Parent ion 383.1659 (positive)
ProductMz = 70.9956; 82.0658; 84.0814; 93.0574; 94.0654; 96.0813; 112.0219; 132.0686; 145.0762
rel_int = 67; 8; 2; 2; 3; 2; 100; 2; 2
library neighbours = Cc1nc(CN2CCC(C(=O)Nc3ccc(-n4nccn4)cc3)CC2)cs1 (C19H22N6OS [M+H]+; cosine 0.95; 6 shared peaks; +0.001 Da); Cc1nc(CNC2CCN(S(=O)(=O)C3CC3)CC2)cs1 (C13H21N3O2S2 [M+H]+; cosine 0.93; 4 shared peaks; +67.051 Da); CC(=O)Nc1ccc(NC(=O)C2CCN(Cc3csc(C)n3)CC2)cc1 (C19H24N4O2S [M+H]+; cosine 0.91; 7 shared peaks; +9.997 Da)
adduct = [M+H]+
formula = C19H22N6OS
fragments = 112.0219 C5H6NS+, 82.0658 C5H8N+
groups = amide; tertiary amine; benzene ring; piperidine; thiazole
smiles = Cc1nc(CN2CCC(C(=O)Nc3cccc(-n4ccnn4)c3)CC2)cs1
instrument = Bruker timsTOF Pro 2
collision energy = 60 eV
ccs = 192.2
